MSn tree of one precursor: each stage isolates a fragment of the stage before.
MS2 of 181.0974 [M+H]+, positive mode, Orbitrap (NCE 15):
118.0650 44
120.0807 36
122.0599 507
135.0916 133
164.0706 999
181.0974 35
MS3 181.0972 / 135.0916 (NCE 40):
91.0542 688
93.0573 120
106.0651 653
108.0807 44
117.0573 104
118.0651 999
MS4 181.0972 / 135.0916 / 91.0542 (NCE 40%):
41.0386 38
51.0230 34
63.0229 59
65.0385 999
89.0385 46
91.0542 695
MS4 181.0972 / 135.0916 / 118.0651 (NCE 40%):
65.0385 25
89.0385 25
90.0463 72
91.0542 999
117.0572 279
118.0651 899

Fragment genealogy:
C9H13N2O2+, minus CH2O2 gives C8H11N2+, minus CH4N2 gives C7H7+
C9H13N2O2+, minus CH2O2 gives C8H11N2+, minus H3N gives C8H8N+
Q: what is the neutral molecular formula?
C9H12N2O2
Any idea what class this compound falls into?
Carboxylic acids and derivatives / Amino acids, peptides, and analogues
In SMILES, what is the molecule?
NC(Cc1ccc(N)cc1)C(=O)O
Molecule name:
4-Amino-L-Phenylalanine
Occurs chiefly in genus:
Vigna
